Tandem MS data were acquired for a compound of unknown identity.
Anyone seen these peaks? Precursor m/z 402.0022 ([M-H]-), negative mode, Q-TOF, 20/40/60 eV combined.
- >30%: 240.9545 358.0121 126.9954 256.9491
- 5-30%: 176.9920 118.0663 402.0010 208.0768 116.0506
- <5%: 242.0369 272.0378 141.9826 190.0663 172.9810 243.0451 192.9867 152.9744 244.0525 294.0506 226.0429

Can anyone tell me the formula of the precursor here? C16H11ClF2NO5S-. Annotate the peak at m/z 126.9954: C6H4ClO-. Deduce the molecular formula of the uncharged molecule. C16H12ClF2NO5S. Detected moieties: carboxylic acid; aniline nitrogen; sulfonamide; benzene ring; aryl chloride. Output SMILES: C(=O)(O)c1cccc2c1N(S(=O)(=O)c1ccc(OC(F)F)c(Cl)c1)CC2.
